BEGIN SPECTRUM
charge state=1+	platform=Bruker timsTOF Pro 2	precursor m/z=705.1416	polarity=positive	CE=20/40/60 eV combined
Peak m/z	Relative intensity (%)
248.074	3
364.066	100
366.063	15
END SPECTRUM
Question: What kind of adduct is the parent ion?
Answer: [2M+Na]+
Question: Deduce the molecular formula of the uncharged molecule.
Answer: C15H19NO4S2
Question: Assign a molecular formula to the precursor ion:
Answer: C30H38N2NaO8S4+
Question: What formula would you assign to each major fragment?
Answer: 364.066 C15H19NNaO4S2+
Question: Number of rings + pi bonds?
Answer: 7
